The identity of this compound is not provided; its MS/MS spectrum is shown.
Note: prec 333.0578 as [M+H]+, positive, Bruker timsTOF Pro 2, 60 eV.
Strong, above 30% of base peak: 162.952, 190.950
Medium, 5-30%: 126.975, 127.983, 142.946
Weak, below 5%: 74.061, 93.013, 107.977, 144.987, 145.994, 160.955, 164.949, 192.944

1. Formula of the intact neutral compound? C14H15Cl2FN2O2
2. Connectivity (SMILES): O=C(c1cc(F)c(Cl)cc1Cl)N1CCC2(CNCCO2)C1
